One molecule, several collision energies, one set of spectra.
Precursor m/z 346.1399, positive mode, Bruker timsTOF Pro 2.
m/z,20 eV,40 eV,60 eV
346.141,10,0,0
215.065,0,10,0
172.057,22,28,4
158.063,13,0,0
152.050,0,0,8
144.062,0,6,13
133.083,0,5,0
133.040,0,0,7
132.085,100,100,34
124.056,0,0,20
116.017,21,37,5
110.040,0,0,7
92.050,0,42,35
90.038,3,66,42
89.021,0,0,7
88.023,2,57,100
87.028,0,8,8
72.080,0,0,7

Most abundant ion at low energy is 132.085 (C6H14NS+); at high energy it is 88.023 (C3H6NS+).
Q: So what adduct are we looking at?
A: [M+H]+
Q: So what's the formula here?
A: C15H21F2N3O2S
Q: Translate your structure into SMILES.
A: CC1CCN(C(=O)NCc2cccnc2OCC(F)F)CCS1
